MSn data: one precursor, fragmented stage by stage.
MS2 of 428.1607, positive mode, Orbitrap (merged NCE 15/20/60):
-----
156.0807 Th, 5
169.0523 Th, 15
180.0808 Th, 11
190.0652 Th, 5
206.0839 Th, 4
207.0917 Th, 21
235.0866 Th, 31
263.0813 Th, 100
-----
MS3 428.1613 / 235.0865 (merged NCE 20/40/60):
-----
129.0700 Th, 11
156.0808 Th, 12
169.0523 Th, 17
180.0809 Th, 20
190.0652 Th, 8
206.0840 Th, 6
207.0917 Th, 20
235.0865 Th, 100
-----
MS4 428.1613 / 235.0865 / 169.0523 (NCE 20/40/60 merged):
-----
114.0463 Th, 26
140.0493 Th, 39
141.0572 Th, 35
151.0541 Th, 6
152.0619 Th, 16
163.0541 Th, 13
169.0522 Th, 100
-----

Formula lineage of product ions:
C25H22N3O4+, minus C10H11NO3 gives C15H11N2O+, minus C4H4N gives C11H7NO+
adduct: [M+H]+
formula: C25H21N3O4
smiles: O=C(Cn1nc(-c2cccc3ccccc23)ccc1=O)NC(Cc1ccccc1)C(=O)O
